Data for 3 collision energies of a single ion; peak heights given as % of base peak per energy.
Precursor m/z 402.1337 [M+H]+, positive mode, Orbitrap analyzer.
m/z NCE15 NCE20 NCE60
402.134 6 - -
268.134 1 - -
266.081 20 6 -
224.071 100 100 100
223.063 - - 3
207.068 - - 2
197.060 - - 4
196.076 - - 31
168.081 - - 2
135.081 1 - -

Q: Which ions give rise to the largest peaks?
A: 266.081 C16H12NO3+, 224.071 C14H10NO2+, 196.076 C13H10NO+
Q: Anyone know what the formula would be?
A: C24H19NO5
Q: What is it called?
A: Oxyphenisatin acetate
Q: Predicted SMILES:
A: O(C(C)=O)c1ccc(C2(c3ccc(OC(C)=O)cc3)C(=O)Nc3ccccc32)cc1
